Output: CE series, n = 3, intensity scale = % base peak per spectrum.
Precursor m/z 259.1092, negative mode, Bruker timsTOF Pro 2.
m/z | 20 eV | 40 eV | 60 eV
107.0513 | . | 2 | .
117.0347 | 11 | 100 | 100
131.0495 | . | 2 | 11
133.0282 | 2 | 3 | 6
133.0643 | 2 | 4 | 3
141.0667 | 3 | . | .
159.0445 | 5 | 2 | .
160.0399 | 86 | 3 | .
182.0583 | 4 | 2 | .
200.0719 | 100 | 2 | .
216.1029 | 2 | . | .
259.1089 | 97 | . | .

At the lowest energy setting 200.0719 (C12H10NO2-) is the base peak; at the highest, 117.0347 (C8H5O-) is.
1. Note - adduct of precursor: [M-H]-
2. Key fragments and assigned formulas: 200.0719 C12H10NO2-, 160.0399 C9H6NO2-, 117.0347 C8H5O-
3. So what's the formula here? C14H16N2O3
4. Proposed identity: 3-[(1-benzofuran-3-yl)formamido]-3-methylbutanamide
5. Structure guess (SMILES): CC(C)(CC(N)=O)NC(=O)c1coc2ccccc12
